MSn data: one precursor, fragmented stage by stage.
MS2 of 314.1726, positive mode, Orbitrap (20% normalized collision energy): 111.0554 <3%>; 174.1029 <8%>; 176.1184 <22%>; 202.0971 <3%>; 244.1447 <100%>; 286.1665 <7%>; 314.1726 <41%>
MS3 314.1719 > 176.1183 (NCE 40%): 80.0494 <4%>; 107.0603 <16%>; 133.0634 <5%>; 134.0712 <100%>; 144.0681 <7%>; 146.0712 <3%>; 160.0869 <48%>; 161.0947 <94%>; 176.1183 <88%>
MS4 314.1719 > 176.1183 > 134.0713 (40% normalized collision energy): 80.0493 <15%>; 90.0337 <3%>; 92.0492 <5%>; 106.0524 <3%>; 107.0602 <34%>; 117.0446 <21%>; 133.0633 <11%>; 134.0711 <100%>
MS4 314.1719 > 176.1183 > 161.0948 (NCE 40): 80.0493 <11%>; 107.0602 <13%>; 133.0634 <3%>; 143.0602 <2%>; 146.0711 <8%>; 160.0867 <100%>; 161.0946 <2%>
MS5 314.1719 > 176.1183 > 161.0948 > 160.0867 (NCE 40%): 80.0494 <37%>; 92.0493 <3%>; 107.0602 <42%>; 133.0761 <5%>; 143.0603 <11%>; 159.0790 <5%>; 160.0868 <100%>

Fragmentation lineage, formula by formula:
C15H20N7O+ -(C5H6N4O)-> C10H14N3+ -(C3H6)-> C7H8N3+
C15H20N7O+ -(C5H6N4O)-> C10H14N3+ -(CH3)-> C9H11N3+ -(H)-> C9H10N3+
Ion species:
[M+H]+
State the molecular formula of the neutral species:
C15H19N7O
Top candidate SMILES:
CC(C)c1nc2ccc(NC(=O)CCCn3cnnn3)cc2[nH]1
